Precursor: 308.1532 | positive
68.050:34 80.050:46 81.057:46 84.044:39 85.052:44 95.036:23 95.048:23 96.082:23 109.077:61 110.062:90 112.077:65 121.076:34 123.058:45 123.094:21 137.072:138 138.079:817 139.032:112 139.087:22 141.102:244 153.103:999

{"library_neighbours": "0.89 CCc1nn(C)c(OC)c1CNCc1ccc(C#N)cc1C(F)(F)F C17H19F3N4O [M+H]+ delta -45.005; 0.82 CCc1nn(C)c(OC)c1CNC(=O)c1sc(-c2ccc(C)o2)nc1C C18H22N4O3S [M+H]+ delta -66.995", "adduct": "[M+H]+", "formula": "C16H22ClN3O", "smiles": "c1(OC)c(CNCc2ccc(C)c(Cl)c2)c(CC)nn1C", "name": "[(3-chloro-4-methylphenyl)methyl][(3-ethyl-5-methoxy-1-methyl-1H-pyrazol-4-yl)methyl]amine", "instrument": "Bruker timsTOF Pro 2", "collision_energy": "40 eV", "ccs": "164.8"}
